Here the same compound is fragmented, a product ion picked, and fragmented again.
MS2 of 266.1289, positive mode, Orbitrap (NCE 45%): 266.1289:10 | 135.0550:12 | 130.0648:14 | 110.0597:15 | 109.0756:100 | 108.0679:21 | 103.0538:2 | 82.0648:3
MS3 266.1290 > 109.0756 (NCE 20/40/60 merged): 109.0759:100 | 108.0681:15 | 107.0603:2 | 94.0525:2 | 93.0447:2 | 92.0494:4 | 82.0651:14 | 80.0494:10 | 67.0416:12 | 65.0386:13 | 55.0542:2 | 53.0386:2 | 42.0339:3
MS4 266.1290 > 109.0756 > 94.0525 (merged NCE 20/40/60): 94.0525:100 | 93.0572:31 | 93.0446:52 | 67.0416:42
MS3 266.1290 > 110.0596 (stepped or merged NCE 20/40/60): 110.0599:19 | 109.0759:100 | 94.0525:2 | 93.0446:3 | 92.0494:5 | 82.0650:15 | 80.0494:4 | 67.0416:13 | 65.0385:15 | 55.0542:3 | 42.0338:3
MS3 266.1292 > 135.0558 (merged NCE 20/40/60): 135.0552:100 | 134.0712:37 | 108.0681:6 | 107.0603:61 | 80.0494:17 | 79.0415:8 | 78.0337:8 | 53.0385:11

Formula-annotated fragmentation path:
C16H16N3O+ -(C10H7NO)-> C6H9N2+ -(CH3)-> C5H6N2+
C16H16N3O+ -(C9H9N)-> C7H7N2O+
What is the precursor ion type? [M+H]+
Proposed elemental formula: C16H15N3O
Q: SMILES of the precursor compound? Cc1ccncc1NC(=O)C(C)c1cccc(C#N)c1
